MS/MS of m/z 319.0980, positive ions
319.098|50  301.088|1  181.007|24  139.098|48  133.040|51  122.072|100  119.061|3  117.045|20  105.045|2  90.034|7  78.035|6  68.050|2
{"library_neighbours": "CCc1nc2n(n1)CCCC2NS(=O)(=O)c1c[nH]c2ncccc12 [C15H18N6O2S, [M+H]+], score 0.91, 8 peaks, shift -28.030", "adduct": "[M+H]+", "formula": "C13H14N6O2S", "smiles": "O=S(=O)(NC1CCCn2ncnc21)c1c[nH]c2ncccc12", "instrument": "Bruker timsTOF Pro 2", "collision_energy": "20/40/60 eV combined", "ccs": "170.7"}
